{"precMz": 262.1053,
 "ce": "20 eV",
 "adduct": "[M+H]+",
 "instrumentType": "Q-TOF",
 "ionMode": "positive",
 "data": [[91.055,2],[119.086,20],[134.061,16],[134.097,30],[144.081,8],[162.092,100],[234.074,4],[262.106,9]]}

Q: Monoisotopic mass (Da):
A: 261.0977
Q: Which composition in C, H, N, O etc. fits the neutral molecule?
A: C12H14F3NO2
Q: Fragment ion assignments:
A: 234.074 C10H11F3NO2+, 144.081 C10H10N+, 134.061 C8H8NO+, 119.086 C9H11+
Q: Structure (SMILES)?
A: CCc1cccc(C)c1NC(=O)OCC(F)(F)F
Q: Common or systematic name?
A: 2,2,2-trifluoroethyl N-(2-ethyl-6-methylphenyl)carbamate
